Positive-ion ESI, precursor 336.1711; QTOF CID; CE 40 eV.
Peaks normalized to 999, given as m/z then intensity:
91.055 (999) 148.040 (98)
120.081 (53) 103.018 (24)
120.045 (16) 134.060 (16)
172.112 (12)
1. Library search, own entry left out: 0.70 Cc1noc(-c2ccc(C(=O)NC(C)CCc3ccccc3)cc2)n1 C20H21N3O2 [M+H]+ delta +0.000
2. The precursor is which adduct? [M+H]+
3. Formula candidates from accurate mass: C20H21N3O2 (+1.3 ppm), C9H24ClF2N7O2 (-2.9 ppm), C15H21F4N3O (+5.2 ppm), C9H23F2N5O6 (+6.5 ppm), C11H24F3N3O5 (-8.9 ppm); 37 CHNOPSFCl formulas within 10 ppm
4. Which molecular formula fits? C20H21N3O2
5. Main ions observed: 148.040 C8H6NO2+, 120.081 C8H10N+, 91.055 C7H7+
6. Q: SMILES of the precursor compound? NC(=O)c1ccc(C(=O)N2CC3(CCN3Cc3ccccc3)C2)cc1
